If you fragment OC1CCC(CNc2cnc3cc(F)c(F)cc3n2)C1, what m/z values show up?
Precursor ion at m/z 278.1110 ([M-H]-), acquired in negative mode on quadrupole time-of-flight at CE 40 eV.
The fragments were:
peak_mz;relative abundance;ion
180.0379;1.00;C8H4F2N3-
193.0456;0.29;
278.1110;0.21;C14H14F2N3O-
153.0271;0.15;
260.1010;0.14;C14H12F2N3-
138.0173;0.06;
179.0421;0.04;C9H5F2N2-
205.0579;0.03;C11H7F2N2-
